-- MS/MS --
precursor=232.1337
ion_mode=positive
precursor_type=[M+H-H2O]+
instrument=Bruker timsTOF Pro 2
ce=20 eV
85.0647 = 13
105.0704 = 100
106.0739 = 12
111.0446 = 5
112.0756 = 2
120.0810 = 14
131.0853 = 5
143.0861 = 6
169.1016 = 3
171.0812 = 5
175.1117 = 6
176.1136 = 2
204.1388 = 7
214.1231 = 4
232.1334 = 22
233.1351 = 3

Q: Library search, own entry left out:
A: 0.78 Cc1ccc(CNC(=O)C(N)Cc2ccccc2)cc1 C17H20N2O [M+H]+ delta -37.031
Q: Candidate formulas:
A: C14H19NO3 (+2.0 ppm), C9H20ClN5O (+5.4 ppm), C7H16FN7O2 (+8.2 ppm); 8 CHNOPSFCl formulas within 10 ppm
Q: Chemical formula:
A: C14H19NO3
Q: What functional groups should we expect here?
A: amide, alcohol, benzene ring
Q: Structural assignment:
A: O=C(NCc1cccc(CO)c1)C1CCCCO1
